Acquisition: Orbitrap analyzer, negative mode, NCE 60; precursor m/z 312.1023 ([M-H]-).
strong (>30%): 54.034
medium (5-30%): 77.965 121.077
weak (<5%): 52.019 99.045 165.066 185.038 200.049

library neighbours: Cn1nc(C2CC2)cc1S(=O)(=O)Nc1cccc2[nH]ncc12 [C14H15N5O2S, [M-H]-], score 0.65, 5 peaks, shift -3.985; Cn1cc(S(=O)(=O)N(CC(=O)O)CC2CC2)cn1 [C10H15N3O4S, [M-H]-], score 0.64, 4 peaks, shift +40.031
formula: C13H19N3O4S
smiles: C1CC1c1cc(S(=O)(=O)N2CCCC2(C)C(=O)O)n(C)n1
